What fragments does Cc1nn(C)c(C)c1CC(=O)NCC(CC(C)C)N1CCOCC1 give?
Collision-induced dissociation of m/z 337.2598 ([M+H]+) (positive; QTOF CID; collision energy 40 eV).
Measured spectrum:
83.0857	3
100.0757	3
100.1127	3
123.0922	100
151.0872	22
168.1137	13
170.1543	3
250.1919	13
